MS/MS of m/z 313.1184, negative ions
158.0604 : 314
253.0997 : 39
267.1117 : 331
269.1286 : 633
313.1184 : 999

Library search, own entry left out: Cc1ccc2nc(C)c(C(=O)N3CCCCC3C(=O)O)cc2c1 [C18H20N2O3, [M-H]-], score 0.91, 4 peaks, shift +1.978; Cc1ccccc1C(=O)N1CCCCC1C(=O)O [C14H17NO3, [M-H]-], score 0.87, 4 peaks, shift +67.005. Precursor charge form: [M-H]-. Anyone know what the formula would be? C17H18N2O4. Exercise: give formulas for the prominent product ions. 269.1286 C16H17N2O2-, 267.1117 C16H15N2O2-, 158.0604 C10H8NO-. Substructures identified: carboxylic acid; amide; pyridine; piperidine; furan. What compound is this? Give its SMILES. Cc1nc(-c2ccco2)ccc1C(=O)N1CCCCC1C(=O)O. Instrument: Bruker timsTOF Pro 2. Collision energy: 20 eV. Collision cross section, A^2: 191.1.
